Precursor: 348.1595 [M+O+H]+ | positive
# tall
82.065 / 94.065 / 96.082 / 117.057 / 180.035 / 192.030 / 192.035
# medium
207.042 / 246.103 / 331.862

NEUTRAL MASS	331.1564
FORMULA	C17H22ClN5
FRAGMENTS	207.042 C9H8ClN4+, 96.082 C6H10N+, 94.065 C6H8N+, 82.065 C5H8N+
SMILES	CN1C2CCC1CC(NCc1cnn(-c3ccc(Cl)cc3)n1)C2
INSTRUMENT	Bruker timsTOF Pro 2
COLLISION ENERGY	60 eV
CCS	187.7
